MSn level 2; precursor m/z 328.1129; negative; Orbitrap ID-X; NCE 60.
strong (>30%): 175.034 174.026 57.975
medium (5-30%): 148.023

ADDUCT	[M-H]-
FORMULA	C17H19N3O2S
SMILES	COCCNC(=O)CCc1csc2nc(-c3ccccc3)cn12
